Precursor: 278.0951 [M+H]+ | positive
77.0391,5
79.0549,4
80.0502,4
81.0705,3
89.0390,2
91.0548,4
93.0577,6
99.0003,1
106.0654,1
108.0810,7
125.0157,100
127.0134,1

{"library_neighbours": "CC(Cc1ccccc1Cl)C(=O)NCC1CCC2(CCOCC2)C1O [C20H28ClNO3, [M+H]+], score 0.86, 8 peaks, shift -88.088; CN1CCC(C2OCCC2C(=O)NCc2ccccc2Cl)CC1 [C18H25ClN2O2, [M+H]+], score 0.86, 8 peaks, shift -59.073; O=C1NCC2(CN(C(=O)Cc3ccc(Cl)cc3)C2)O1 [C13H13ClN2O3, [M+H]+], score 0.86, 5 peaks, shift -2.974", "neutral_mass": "277.0870", "candidate_formulas": "C7H18Cl2FN5O (+2.1 ppm), C15H16ClNO2 (+3.1 ppm), C13H12FN3O3 (+5.6 ppm), C10H16FN3O3S (-6.6 ppm), C10H16ClF4NO (+7.8 ppm); 34 CHNOPSFCl formulas within 10 ppm", "formula": "C15H16ClNO2", "smiles": "C#CC1(O)CCN(C(=O)Cc2ccc(Cl)cc2)CC1", "instrument": "Bruker timsTOF Pro 2", "collision_energy": "40 eV", "ccs": "165.8"}
